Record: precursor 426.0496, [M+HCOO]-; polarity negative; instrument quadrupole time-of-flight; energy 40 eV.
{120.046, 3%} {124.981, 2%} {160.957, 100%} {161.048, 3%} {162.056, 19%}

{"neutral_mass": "381.0535", "formula": "C18H17Cl2NO4", "fragments": "162.056 C9H8NO2-; 160.957 C6H3Cl2O-; 120.046 C7H6NO-", "smiles": "O=C1CCc2ccc(OCC(O)COc3ccc(Cl)cc3Cl)cc2N1", "name": "7-[3-(2,4-dichlorophenoxy)-2-hydroxypropoxy]-1,2,3,4-tetrahydroquinolin-2-one"}
